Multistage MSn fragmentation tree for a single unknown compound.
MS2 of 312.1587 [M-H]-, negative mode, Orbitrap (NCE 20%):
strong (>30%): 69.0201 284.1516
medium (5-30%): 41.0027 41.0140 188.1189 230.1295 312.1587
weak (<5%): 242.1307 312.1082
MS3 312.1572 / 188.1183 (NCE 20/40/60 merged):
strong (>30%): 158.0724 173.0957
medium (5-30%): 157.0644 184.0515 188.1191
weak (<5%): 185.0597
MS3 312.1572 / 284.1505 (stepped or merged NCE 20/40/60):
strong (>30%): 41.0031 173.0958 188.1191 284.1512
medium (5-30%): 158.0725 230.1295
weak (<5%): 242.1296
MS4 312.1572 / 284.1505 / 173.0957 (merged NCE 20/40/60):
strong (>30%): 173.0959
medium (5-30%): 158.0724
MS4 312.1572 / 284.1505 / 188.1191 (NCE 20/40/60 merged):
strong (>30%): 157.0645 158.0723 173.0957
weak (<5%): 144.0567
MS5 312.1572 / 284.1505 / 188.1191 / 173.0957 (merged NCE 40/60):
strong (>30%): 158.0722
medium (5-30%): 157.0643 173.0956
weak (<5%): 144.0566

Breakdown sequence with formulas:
C15H18N7O-, minus C4H4N4O gives C11H14N3-
C15H18N7O-, minus N2 gives C15H18N5O-, minus C5H7N2O gives C10H11N3-
C15H18N7O-, minus N2 gives C15H18N5O-, minus C4H4N2O gives C11H14N3-, minus CH3 gives C10H11N3-
FORMULA: C15H19N7O
SMILES: n1(CCC(=O)Nc2ccc3c(c2)nc(C(C)C)n3C)cnnn1
